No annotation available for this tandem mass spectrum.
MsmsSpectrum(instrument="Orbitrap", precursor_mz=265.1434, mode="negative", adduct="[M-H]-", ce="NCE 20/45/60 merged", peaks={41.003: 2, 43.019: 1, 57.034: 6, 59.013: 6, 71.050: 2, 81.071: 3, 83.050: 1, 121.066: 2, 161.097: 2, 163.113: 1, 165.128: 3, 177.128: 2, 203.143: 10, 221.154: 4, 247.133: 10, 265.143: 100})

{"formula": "C15H22O4", "class": "Organic oxygen compounds > Organooxygen compounds > Alcohols and polyols", "np_class": "Terpenoids > Sesquiterpenoids", "groups": "carboxylic acid, ketone, alcohol", "smiles": "C=C(C(=O)O)C1CCC2(C)CCC(O)C2(C(C)=O)C1", "name": "Cyperanic acid", "main_family": "Asteraceae"}
